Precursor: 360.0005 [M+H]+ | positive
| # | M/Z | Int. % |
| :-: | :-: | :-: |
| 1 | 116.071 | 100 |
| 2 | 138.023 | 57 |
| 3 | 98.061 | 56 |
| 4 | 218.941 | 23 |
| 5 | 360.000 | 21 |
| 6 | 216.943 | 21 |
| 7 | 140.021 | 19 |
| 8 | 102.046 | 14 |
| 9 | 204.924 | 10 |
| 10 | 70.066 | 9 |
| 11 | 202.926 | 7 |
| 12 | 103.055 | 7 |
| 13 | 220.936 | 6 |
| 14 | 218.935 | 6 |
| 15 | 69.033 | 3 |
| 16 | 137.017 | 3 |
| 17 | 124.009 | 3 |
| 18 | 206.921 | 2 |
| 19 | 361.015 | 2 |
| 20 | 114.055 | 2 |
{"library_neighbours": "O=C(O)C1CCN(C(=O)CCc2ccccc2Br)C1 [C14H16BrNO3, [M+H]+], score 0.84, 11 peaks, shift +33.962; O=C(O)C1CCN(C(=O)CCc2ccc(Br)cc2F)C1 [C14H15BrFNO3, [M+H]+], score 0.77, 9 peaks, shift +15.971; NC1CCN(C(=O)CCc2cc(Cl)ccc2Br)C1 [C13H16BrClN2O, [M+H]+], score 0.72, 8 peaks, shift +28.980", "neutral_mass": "358.9924", "formula": "C14H15BrClNO3", "fragments": "216.943 C8H7BrCl+, 138.023 C8H7Cl+, 116.071 C5H10NO2+, 102.046 C8H6+, 98.061 C5H8NO+", "rdbe": "7", "smiles": "O=C(O)C1CCN(C(=O)CCc2cc(Cl)ccc2Br)C1", "instrument": "Bruker timsTOF Pro 2", "collision_energy": "stepped 20/40/60 eV", "ccs": "167.9"}
